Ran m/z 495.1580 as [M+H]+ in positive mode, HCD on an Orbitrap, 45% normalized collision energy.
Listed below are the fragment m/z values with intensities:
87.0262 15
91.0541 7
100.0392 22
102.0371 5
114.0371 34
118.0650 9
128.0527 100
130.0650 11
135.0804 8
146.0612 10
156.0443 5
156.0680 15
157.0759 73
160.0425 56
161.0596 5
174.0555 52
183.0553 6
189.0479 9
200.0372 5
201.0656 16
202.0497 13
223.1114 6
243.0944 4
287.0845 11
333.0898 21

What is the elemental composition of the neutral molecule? C26H26N2O6S
Groups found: carboxylic acid; ester; amide; lactam; thioether; benzene ring
Identity: Carindacillin
Structural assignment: CC1(C)SC2C(NC(=O)C(C(=O)Oc3ccc4c(c3)CCC4)c3ccccc3)C(=O)N2C1C(=O)O
